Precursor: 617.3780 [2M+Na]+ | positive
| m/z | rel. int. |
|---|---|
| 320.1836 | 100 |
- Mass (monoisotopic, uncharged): 297.1940
- Which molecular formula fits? C16H27NO4
- Annotate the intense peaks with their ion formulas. 320.1836 C16H27NNaO4+
- Which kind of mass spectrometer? Bruker timsTOF Pro 2
- Energy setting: 60 eV
- Collision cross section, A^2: 252.4
